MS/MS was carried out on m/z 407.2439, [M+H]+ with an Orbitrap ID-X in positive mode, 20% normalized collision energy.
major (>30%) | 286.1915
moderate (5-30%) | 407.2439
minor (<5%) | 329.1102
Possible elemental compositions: C16H31F5N4O2 (-0.2 ppm), C24H30N4O2 (-0.6 ppm), C13H32F2N6O6 (+3.7 ppm); 28 CHNOPSFCl formulas within 5 ppm. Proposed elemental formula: C24H30N4O2. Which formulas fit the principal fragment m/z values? 286.1915 C17H24N3O+. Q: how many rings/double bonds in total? 12. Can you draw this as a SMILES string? Cc1ccc2[nH]cc(CCNC(=O)C3CCCN(C(=O)c4[nH]c(C)cc4C)C3)c2c1. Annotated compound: 1-(3,5-DIMETHYL-1H-PYRROLE-2-CARBONYL)-N-[2-(5-METHYL-1H-INDOL-3-YL)ETHYL]PIPERIDINE-3-CARBOXAMIDE.
